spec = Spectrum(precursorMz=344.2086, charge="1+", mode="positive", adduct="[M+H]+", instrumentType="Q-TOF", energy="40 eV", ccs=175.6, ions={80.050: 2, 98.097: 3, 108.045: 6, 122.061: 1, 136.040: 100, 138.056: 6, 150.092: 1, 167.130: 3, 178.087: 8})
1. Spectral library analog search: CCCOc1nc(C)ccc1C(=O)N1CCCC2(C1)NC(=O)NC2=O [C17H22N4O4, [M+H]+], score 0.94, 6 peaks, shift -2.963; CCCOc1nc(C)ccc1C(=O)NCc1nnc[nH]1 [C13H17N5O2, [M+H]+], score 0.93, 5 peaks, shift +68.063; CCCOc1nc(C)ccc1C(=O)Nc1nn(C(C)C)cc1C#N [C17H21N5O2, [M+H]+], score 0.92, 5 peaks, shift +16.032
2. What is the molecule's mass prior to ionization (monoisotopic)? 343.2008
3. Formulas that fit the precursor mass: C18H25N5O2 (+1.5 ppm), C13H26ClN9 (+3.9 ppm), C11H30FN7S2 (+7.3 ppm), C15H29N5O2S (-8.4 ppm); 29 CHNOPSFCl formulas within 10 ppm
4. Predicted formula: C18H25N5O2
5. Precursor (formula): C18H26N5O2+
6. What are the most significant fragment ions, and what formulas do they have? 178.087 C10H12NO2+; 138.056 C7H8NO2+; 136.040 C7H6NO2+
7. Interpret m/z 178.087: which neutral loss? C8H14N4
8. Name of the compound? 6-methyl-2-propoxy-3-{3-[(1H-1,2,3-triazol-1-yl)methyl]piperidine-1-carbonyl}pyridine
9. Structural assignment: CCCOc1nc(C)ccc1C(=O)N1CCCC(Cn2ccnn2)C1
